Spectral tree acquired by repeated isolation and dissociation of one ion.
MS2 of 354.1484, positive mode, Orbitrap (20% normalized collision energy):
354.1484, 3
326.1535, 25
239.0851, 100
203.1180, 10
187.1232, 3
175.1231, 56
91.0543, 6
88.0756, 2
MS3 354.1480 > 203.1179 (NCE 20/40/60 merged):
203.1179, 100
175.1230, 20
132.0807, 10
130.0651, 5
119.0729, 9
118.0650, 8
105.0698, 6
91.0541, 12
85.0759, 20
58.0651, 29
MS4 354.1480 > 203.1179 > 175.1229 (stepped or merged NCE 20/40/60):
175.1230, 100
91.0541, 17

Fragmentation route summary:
C16H24N3O4S+ -(C4H9NO3S)-> C12H15N2O+ -(CO)-> C11H15N2+
{"adduct": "[M+H]+", "formula": "C16H23N3O4S", "smiles": "O=C1NCCCN(S(=O)(=O)N2CCOCC2)C1Cc1ccccc1"}
